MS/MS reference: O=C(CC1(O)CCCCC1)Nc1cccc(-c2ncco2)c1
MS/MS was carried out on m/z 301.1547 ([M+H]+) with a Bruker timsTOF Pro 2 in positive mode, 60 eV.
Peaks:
77.0403 | 32 <C6H5+>; 89.0383 | 65; 104.0508 | 49 <C7H6N+>; 116.0501 | 52 <C8H6N+>; 132.0456 | 51 <C8H6NO+>; 144.0452 | 100 <C9H6NO+>; 159.0555 | 51 <C9H7N2O+>; 161.0716 | 52 <C9H9N2O+>
CCS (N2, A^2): 245.4
